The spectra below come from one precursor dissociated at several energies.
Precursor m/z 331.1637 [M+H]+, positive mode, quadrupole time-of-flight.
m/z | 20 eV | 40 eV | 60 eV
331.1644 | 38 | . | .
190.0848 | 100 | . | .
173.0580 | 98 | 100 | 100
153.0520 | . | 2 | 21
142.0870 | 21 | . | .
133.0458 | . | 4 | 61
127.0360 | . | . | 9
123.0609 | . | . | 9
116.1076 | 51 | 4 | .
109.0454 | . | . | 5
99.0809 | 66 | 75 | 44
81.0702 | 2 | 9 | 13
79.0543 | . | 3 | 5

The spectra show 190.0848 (C9H11F3N+) as the strongest signal at low energy, with 173.0580 (C9H8F3+) taking its place at high energy.
Fragment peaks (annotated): 190.0848 C9H11F3N+; 173.0580 C9H8F3+; 142.0870 C7H12NO2+; 116.1076 C6H14NO+; 99.0809 C6H11O+; 81.0702 C6H9+. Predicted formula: C16H21F3N2O2. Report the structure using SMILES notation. C(=O)(NCc1ccc(C(F)(F)F)cc1C)NCC1CCOCC1.
